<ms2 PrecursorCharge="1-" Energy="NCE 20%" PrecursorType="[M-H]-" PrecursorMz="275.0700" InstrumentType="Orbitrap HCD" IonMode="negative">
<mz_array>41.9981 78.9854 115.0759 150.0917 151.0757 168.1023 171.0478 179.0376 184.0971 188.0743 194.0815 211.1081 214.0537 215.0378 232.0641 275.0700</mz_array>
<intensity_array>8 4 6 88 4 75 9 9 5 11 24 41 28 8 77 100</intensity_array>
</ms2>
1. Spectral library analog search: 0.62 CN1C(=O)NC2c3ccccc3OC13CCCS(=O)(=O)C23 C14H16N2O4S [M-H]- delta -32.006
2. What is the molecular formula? C10H16N2O5S
3. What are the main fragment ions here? 232.0641 C9H14NO4S-; 168.1023 C9H14NO2-; 150.0917 C9H12NO-
4. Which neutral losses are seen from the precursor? CHNO (isocyanic acid) to 232.0641
5. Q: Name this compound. Biotin sulfone
6. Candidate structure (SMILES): O=C(O)CCCCC1C2NC(=O)NC2CS1(=O)=O
